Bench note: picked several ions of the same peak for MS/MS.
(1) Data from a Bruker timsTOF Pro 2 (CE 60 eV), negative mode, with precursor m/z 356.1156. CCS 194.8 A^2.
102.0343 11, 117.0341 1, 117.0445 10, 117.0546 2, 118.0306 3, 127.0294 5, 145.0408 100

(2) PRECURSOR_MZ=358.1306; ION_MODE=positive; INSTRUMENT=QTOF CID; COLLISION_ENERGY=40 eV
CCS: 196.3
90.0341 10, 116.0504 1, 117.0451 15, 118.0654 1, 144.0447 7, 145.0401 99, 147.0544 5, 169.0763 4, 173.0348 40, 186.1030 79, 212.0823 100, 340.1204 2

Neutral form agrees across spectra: 357.1229 from 356.1156 as [M-H]-, 357.1233 from 358.1306 as [M+H]+.
FORMULA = C20H15N5O2
FRAGMENTS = from the [M-H]- precursor, 145.0408 C8H5N2O-; 127.0294 C8H3N2-; 117.0445 C7H5N2-; 102.0343 C7H4N-
SMILES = Cc1nccc(-c2cccc(NC(=O)c3n[nH]c(=O)c4ccccc34)c2)n1
